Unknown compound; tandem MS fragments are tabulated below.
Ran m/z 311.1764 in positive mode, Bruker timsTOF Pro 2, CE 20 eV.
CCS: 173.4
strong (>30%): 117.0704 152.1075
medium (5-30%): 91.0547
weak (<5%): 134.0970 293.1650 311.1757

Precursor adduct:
[M+H]+
Monoisotopic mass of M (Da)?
310.1681
Determine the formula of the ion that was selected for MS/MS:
C19H23N2O2+
Identify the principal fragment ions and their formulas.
152.1075 C9H14NO+, 134.0970 C9H12N+, 117.0704 C9H9+, 91.0547 C7H7+
Molecular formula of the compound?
C19H22N2O2
Functional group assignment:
alcohol, urea, benzene ring
Tentative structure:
O=C(NC(CO)Cc1ccccc1)NC1Cc2ccccc2C1
